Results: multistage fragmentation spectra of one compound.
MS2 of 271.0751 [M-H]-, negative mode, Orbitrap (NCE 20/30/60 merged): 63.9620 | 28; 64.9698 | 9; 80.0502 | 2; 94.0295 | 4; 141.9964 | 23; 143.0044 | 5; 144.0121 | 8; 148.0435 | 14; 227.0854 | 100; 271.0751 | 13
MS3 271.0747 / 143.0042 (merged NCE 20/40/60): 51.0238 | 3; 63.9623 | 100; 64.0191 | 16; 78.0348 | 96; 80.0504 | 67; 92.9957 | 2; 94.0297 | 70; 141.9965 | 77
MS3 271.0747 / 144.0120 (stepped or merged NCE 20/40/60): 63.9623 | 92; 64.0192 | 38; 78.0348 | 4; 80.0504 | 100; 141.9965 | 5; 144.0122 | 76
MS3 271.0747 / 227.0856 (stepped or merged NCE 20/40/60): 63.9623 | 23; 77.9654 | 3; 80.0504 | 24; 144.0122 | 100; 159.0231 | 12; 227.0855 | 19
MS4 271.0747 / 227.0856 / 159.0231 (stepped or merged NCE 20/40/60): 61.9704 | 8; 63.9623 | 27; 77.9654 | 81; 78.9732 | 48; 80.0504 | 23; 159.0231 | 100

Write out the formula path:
C11H15N2O4S-, minus C6H10NO2 gives C5H5NO2S-
C11H15N2O4S-, minus C6H9NO2 gives C5H6NO2S-
C11H15N2O4S-, minus CO2 gives C10H15N2O2S-, minus C5H8 gives C5H7N2O2S-
{"formula": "C11H16N2O4S", "smiles": "Cn1cc(S(=O)(=O)N2CCCCC2)cc1C(=O)O"}
